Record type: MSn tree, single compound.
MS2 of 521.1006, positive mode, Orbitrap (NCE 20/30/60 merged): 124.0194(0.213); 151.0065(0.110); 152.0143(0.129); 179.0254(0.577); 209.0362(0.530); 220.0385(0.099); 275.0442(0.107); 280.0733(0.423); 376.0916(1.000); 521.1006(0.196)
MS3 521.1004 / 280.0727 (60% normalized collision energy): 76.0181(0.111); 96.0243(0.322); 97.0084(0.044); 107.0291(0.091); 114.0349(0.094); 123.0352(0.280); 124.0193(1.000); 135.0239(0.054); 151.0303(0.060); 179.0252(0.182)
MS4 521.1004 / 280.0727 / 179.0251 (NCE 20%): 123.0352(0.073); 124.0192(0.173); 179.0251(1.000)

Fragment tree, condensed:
C21H19ClF5N4O4+, minus C9H8ClF4N gives C12H11FN3O4+
1. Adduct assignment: [M+H]+
2. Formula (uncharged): C21H18ClF5N4O4
3. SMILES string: CCn1c(CO)nn(-c2cc(OC(C)C(F)(F)F)c(C(=O)Nc3c(F)cccc3Cl)cc2F)c1=O
